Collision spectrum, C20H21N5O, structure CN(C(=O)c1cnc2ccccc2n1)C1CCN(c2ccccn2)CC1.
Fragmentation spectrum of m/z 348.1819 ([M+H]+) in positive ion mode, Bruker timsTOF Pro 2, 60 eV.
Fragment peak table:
78.033=45 C5H4N+ | 80.049=4 C5H6N+ | 105.045=2 C6H5N2+ | 107.060=100 C6H7N2+ | 116.050=4 C8H6N+ | 119.060=4 C7H7N2+ | 129.045=5 C8H5N2+ | 131.060=2 C8H7N2+ | 132.068=4 C8H8N2+ | 133.076=23 C8H9N2+ | 145.076=3 C9H9N2+ | 146.084=4 C9H10N2+ | 159.092=2 C10H11N2+ | 161.107=4 C10H13N2+
